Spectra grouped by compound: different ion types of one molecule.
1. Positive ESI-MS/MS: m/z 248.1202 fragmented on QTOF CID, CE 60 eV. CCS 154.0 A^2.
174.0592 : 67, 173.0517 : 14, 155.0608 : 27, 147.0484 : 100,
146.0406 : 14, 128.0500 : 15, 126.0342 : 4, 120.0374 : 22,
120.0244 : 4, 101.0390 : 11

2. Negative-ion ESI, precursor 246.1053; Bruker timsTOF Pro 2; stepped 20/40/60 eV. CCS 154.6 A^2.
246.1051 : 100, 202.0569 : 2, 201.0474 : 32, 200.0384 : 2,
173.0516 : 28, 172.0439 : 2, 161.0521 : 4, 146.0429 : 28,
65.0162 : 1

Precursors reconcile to 247.1129 from 248.1202 as [M+H]+, 247.1126 from 246.1053 as [M-H]-.
{"formula": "C13H14FN3O", "fragments": "from the [M+H]+ precursor, 174.0592 C10H7FN2+; 173.0517 C10H6FN2+; 155.0608 C10H7N2+; 147.0484 C9H6FN+; 128.0500 C9H6N+", "smiles": "CN(C)C(=O)CNc1ccnc2cc(F)ccc12", "name": "2-[(7-fluoroquinolin-4-yl)amino]-N,N-dimethylacetamide"}
